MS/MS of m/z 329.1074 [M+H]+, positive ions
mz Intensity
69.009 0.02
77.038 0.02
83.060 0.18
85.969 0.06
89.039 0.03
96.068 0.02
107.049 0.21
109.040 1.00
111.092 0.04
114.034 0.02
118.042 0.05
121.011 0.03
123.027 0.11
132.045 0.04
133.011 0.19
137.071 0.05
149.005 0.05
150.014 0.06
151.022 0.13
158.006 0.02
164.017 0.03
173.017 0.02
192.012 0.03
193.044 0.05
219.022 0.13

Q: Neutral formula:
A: C16H16N4O2S
Q: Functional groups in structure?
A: amide; phenol; benzene ring; pyrazole; thiazole
Q: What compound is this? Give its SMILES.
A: CCn1nc(C)cc1C(=O)Nc1nc(-c2cccc(O)c2)cs1
Q: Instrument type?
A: Bruker timsTOF Pro 2
Q: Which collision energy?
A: 60 eV
Q: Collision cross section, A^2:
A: 183.6
